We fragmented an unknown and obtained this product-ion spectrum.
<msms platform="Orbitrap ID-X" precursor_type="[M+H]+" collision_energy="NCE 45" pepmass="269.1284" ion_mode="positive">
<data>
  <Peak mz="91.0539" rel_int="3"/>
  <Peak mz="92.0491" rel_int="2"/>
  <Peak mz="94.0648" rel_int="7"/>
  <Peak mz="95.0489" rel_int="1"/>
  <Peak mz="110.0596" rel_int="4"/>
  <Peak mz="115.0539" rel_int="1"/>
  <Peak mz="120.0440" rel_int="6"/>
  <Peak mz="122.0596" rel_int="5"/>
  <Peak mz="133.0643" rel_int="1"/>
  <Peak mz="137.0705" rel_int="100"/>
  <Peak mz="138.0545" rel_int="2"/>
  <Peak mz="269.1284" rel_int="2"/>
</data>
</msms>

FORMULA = C16H16N2O2
SMILES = c1(C(=O)NC2c3ccccc3CC2O)ccc(C)nc1
